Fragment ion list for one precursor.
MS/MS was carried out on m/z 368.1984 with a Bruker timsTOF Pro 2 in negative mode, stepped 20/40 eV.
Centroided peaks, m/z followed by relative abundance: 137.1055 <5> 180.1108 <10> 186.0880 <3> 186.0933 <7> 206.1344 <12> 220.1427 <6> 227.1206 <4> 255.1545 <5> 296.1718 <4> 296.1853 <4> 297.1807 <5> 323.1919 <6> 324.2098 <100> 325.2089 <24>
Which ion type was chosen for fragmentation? [M-H]-
Losses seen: CO2 (carbon dioxide) to 324.2098
Deduce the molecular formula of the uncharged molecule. C21H27N3O3
Putative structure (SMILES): C1CC(C(=O)O)(c2ccccc2)CCN1C(=O)c1cn(CC)nc1C(C)C
Common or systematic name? 1-[1-ethyl-3-(propan-2-yl)-1H-pyrazole-4-carbonyl]-4-phenylpiperidine-4-carboxylic acid
